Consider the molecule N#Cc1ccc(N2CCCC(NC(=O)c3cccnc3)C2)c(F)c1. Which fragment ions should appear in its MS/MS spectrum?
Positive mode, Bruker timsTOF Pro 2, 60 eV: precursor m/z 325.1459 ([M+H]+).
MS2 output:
strong (>30%): 78.0339 80.0497 108.0447 147.0355 149.0510 161.0516
medium (5-30%): 102.0338 106.0291 120.0250 123.0555 127.0293 134.0401 173.0507 175.0662 189.0834 203.0983
